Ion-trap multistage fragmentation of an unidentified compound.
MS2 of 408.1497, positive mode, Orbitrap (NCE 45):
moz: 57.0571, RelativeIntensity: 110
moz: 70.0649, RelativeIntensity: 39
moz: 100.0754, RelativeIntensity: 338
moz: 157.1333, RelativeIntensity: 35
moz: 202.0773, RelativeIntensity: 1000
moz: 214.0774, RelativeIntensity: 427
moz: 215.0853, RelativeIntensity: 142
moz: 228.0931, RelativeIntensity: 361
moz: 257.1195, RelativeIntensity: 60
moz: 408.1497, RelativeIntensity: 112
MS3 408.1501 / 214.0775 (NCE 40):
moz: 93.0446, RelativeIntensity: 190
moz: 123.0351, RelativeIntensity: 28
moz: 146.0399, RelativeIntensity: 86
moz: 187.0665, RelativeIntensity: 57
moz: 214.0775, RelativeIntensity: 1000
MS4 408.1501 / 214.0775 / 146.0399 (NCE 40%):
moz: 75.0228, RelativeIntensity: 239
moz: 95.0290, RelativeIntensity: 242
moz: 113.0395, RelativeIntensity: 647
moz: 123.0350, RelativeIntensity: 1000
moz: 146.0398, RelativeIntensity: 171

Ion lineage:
C18H23FN5O3S+, minus C6H14N2O3S gives C12H9FN3+
Question: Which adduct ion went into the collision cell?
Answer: [M+H]+
Question: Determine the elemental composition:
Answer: C18H22FN5O3S
Question: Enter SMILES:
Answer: CN(C1CN(c2ccc(-c3ccc(F)cc3)nn2)C1)S(=O)(=O)N1CCOCC1
